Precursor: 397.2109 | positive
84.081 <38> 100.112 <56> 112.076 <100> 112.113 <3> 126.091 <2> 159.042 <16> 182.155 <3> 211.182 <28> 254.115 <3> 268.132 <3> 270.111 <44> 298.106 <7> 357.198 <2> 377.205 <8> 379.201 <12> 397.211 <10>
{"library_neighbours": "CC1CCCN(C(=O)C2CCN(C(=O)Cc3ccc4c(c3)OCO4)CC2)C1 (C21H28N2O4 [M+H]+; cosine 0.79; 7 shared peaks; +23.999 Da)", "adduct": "[M+H]+", "neutral_mass": "396.2025", "formula": "C21H27F3N2O2", "rdbe": "8", "smiles": "C1CC(C)CCN1C(=O)C1CCCN(C(=O)Cc2cccc(C(F)(F)F)c2)C1", "instrument": "Bruker timsTOF Pro 2", "collision_energy": "40 eV", "ccs": "187.4"}
